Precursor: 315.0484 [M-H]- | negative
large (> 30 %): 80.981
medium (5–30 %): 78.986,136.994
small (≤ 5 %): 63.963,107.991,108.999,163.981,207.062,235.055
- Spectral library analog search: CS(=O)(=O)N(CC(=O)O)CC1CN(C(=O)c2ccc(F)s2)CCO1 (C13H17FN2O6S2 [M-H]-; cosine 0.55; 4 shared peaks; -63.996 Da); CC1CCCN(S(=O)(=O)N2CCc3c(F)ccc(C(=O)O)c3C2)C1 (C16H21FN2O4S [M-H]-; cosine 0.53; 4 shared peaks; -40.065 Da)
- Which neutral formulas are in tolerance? C14H11F3O5 (-0.6 ppm), C12H16N2O4S2 (+1.7 ppm), C17H13FO3S (-4.0 ppm), C20H9FO3 (+6.7 ppm), C16H8N6S (+8.1 ppm); 83 CHNOPSFCl formulas within 10 ppm
- Elemental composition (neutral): C12H16N2O4S2
- Functional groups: amide, sulfone, pyrrolidine, thiophene
- Canonical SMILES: CS(=O)(=O)c1cc(C(=O)NCC(=O)N2CCCC2)cs1
- Substance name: 5-methanesulfonyl-N-[2-oxo-2-(pyrrolidin-1-yl)ethyl]thiophene-3-carboxamide
- Which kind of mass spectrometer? Bruker timsTOF Pro 2
- Energy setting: 40 eV
- CCS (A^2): 177.3
